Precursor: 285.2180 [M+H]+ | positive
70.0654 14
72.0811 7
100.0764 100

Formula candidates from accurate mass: C15H28N2O3 (+2.6 ppm), C15H28F4 (-7.0 ppm), C8H25FN8O2 (+8.0 ppm); 4 CHNOPSFCl formulas within 10 ppm. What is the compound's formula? C15H28N2O3. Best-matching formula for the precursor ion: C15H29N2O3+. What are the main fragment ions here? 100.0764 C5H10NO+; 72.0811 C4H10N+; 70.0654 C4H8N+. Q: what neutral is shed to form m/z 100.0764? C10H19NO2. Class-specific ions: 100.0764 = methylene-morpholinium. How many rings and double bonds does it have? 3. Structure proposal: CC(C)(C)C1OCCC1CNC(=O)CN1CCOCC1. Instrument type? Bruker timsTOF Pro 2. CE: 60 eV. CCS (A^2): 173.8.
